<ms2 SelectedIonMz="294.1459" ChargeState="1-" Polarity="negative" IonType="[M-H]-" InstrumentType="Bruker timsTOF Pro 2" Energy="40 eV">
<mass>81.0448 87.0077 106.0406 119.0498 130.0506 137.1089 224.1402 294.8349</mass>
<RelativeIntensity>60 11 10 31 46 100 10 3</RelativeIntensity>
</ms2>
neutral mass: 295.1532
precursor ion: C14H20N3O4-
fragments: 224.1402 C11H18N3O2-; 137.1089 C8H13N2-; 130.0506 C5H8NO3-; 106.0406 C5H4N3-; 87.0077 C3H3O3-; 81.0448 C4H5N2-
formula: C14H21N3O4
rdbe: 6
groups: carboxylic acid, amide, morpholine, pyrazole
smiles: Cc1c(C(=O)N2CCOC(C(=O)O)C2)cnn1C(C)(C)C
